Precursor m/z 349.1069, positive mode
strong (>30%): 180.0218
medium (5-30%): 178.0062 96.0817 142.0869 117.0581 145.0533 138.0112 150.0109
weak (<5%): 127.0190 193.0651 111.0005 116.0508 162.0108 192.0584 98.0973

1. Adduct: [M+H]+
2. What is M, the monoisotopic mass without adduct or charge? 348.0989
3. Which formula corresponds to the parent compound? C16H17ClN4O3
4. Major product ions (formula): 142.0869 C7H12NO2+; 111.0005 C6H4Cl+; 96.0817 C6H10N+
5. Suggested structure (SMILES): CC1CN(C(=O)c2cn(-c3cccc(Cl)c3)nn2)CCC1C(=O)O
6. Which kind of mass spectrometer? Bruker timsTOF Pro 2
7. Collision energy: 40 eV
8. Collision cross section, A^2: 183.6
